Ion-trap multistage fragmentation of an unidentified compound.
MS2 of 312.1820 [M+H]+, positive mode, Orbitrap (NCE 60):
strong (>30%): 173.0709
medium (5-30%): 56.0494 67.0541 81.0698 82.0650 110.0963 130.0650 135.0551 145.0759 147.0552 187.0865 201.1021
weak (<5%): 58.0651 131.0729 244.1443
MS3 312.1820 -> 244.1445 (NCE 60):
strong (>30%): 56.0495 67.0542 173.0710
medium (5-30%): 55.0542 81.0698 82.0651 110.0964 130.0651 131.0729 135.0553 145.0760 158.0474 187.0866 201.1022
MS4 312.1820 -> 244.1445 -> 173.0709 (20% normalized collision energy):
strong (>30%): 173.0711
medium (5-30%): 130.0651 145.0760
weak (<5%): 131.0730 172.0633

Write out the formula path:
C17H22N5O+ -(C3H4N2)-> C14H18N3O+ -(C4H9N)-> C10H9N2O+
Question: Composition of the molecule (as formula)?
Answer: C17H21N5O
Question: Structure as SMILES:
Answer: O=c1[nH]c2ccccc2n1C1CCN(CCn2cccn2)CC1
